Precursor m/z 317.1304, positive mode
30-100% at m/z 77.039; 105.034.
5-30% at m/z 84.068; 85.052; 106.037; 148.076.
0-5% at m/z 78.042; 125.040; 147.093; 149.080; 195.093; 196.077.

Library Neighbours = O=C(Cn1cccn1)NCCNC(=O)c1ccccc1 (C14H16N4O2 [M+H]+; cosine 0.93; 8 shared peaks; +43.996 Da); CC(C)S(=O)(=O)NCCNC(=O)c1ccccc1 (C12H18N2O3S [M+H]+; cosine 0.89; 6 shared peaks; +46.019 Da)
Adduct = [M+H]+
Candidate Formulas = C10H17FN8OS (+0.4 ppm), C9H19ClF2N6O2 (+1.6 ppm), C17H17FN2O3 (+2.5 ppm), C15H19F3N2S (+3.2 ppm), C12H17F5N2O2 (+6.7 ppm); 53 CHNOPSFCl formulas within 10 ppm
Formula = C17H17FN2O3
Precursor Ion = C17H18FN2O3+
Fragments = 148.076 C9H10NO+, 105.034 C7H5O+, 85.052 C4H7NO+, 84.068 C4H8N2+, 77.039 C6H5+
Diagnostic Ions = 105.034 = benzoyl; 77.039 = phenyl
Rdbe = 10
Groups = amide, benzene ring, aryl fluoride
Smiles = O=C(COc1ccccc1F)NCCNC(=O)c1ccccc1
Name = 2-(2-fluorophenoxy)-N-[2-(phenylformamido)ethyl]acetamide
Instrument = Bruker timsTOF Pro 2
Collision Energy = 40 eV
Ccs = 176.5
